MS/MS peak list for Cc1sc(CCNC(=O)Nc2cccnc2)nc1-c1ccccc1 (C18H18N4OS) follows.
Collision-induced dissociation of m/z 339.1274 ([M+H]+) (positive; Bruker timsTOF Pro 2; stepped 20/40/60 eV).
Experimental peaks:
ions <- data.frame(mz_array = c(219.0956, 202.0684, 190.0689, 149.0422, 134.0187, 121.0401, 116.0616, 115.0543),
  intensity_array = c(70, 23, 50, 9, 13, 100, 5, 7),
  annotation = c("C12H15N2S+", "C12H12NS+", "C11H12NS+", NA, NA, "C6H5N2O+", NA, NA))
Ion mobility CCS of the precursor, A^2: 181.8
